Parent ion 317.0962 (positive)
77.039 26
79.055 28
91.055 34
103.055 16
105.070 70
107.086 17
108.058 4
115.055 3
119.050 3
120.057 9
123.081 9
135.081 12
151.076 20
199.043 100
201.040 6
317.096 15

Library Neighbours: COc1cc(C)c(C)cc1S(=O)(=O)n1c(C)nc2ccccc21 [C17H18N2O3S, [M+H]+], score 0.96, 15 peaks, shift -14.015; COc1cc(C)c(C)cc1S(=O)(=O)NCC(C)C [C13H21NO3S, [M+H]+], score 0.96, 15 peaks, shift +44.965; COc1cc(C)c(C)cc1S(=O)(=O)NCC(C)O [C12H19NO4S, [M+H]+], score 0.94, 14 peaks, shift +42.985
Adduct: [M+H]+
Candidate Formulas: C16H13F5O (+0.8 ppm), C16H16N2O3S (+2.4 ppm), C15H18ClFO4 (+3.7 ppm), C13H17F5OS (-9.8 ppm); 66 CHNOPSFCl formulas within 10 ppm
Formula: C16H16N2O3S
Fragments: 199.043 C9H11O3S+; 135.081 C9H11O+; 120.057 C8H8O+; 107.086 C8H11+; 105.070 C8H9+; 103.055 C8H7+; 91.055 C7H7+; 77.039 C6H5+
Diagnostic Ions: 77.039 = phenyl
Groups: methoxy; benzene ring; imidazole
Smiles: COc1cc(C)c(C)cc1S(=O)(=O)n1cnc2ccccc21
Instrument: Bruker timsTOF Pro 2
Collision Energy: stepped 20/40/60 eV
Ccs: 169.4
